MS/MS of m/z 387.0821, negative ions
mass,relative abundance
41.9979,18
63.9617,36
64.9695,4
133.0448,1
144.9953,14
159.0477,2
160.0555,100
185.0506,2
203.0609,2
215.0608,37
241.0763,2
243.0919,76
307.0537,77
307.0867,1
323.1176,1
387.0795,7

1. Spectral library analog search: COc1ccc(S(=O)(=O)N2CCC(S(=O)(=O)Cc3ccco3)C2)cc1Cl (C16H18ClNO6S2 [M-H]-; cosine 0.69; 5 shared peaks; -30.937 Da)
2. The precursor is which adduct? [M-H]-
3. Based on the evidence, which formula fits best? C19H17FN2O4S
4. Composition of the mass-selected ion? C19H16FN2O4S-
5. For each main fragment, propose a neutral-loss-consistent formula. 307.0537 C17H11N2O2S-; 41.9979 CNO-
6. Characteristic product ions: 41.9979 = cyanate
7. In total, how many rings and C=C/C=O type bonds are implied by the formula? 12
8. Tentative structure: O=C(c1cc(-c2ccc(F)cc2)c[nH]1)N1CC(S(=O)(=O)Cc2ccco2)C1
9. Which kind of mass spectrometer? Orbitrap ID-X
10. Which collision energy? NCE 20/30/60 merged
